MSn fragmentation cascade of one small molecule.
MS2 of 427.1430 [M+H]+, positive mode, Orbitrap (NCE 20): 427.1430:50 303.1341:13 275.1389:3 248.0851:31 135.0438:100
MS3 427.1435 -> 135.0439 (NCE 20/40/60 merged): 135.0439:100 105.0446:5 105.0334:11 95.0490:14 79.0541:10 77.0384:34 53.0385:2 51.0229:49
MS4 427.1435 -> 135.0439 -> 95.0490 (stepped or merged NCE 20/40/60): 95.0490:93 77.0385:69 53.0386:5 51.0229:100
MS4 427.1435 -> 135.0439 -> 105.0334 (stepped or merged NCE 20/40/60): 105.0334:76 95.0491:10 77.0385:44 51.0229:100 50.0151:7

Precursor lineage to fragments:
C21H23N4O4S+ -(C13H16N4O2S)-> C8H7O2+ -(C2O)-> C6H7O+
C21H23N4O4S+ -(C13H16N4O2S)-> C8H7O2+ -(CH2O)-> C7H5O+
Which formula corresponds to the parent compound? C21H22N4O4S
Structural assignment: o1nc(-c2cccs2)nc1C1CCN(CC(=O)NCc2ccc3c(c2)OCO3)CC1
